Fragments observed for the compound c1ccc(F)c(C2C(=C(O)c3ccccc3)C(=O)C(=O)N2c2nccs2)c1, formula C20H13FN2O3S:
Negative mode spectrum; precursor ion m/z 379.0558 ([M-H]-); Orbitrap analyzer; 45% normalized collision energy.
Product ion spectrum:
**Large (> 30 %)** 56.9802; 95.0302 [C6H4F-]; 145.0296 [C9H5O2-]; 197.0774 [C14H10F-]; 205.0662 [C15H9O-]; 225.0726 [C15H10FO-]
**Medium (5–30 %)** 147.0453 [C9H7O2-]; 148.0331 [C9H5FO-]
